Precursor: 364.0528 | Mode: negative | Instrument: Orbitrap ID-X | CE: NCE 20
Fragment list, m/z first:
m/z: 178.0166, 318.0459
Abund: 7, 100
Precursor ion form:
[M+HCOO]-
Composition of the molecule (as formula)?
C15H14ClN3OS
Parent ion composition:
C16H15ClN3O3S-
Fragment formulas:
318.0459 C15H13ClN3OS-
Suggested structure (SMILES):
OC(CCNc1ncnc2ccc(Cl)cc12)c1ccsc1
